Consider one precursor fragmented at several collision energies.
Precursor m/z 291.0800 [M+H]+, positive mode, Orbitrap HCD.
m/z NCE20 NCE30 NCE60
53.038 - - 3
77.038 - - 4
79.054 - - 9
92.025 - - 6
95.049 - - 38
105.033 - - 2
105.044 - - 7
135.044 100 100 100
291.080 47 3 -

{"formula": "C14H14N2O3S", "smiles": "COc1ccccc1C(=O)Nc1nc2c(s1)COCC2"}
